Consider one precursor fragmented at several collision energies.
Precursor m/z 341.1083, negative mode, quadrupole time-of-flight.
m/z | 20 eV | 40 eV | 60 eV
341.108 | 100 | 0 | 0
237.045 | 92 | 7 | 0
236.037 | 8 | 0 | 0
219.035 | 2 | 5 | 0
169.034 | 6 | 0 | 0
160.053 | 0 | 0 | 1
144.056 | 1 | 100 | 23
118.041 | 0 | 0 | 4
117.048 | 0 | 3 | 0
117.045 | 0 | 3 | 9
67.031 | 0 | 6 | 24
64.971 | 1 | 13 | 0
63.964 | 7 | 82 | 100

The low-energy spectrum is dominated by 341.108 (C17H17N4O2S-), the high-energy spectrum by 63.964 (O2S-).
ADDUCT	[M-H]-
FRAGMENTS	237.045 C9H9N4O2S-, 144.056 C8H6N3-, 67.031 C3H3N2-, 64.971 HO2S-, 63.964 O2S-
FORMULA	C17H18N4O2S
NAME	1-(2-methylphenyl)-N-{[6-(1H-pyrazol-1-yl)pyridin-3-yl]methyl}methanesulfonamide
SMILES	Cc1ccccc1CS(=O)(=O)NCc1ccc(-n2cccn2)nc1
